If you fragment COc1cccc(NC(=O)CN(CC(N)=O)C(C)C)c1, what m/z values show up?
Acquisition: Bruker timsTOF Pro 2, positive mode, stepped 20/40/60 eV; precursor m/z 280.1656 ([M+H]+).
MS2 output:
[136.077]=100 "C8H10NO+"
[129.103]=88 "C6H13N2O+"
[235.145]=84 "C13H19N2O2+"
[193.098]=30 "C10H13N2O2+"
[87.057]=22 "C3H7N2O+"
[124.077]=11 "C7H10NO+"
[280.167]=9 "C14H22N3O3+"
[108.058]=6 "C5H6N3+"
CCS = 168.7
